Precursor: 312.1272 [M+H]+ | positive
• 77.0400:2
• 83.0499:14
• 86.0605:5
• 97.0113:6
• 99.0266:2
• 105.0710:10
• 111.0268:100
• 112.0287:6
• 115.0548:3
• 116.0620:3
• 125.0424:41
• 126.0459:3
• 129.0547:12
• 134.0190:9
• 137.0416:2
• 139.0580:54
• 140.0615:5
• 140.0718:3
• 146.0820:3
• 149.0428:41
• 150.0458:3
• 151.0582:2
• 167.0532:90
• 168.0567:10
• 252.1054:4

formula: C15H21NO4S
precursor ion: C15H22NO4S+
groups: carboxylic acid; amide; thiophene
smiles: C1(CC(=O)O)(NC(=O)CCCc2ccc(C)s2)CCOC1
instrument: Bruker timsTOF Pro 2
collision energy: 40 eV
ccs: 164.4
